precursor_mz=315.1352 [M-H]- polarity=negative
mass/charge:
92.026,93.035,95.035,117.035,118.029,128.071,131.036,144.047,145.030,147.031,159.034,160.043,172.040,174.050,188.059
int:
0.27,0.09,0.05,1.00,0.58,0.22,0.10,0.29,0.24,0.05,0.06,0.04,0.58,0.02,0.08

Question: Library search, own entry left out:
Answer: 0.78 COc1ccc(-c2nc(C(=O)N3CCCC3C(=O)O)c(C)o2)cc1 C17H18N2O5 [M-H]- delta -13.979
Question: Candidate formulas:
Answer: C17H20N2O4 (+0.5 ppm), C14H24ClF3O2 (+2.5 ppm), C18H21FN2S (+4.8 ppm), C10H25FN4O2S2 (+6.9 ppm), C15H17FN6O (-7.3 ppm); 47 CHNOPSFCl formulas within 10 ppm
Question: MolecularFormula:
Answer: C17H20N2O4
Question: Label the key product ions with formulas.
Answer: 188.059 C10H8N2O2-; 172.040 C10H6NO2-; 145.030 C9H5O2-; 144.047 C9H6NO-; 128.071 C6H10NO2-; 118.029 C7H4NO-; 93.035 C6H5O-; 92.026 C6H4O-
Question: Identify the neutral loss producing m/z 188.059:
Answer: C7H11O2
Question: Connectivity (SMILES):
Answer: COc1ccc(-c2cc(CN3CCCC3(C)C(=O)O)on2)cc1
Question: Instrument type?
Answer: Bruker timsTOF Pro 2
Question: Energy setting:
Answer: 60 eV
Question: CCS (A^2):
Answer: 195.4
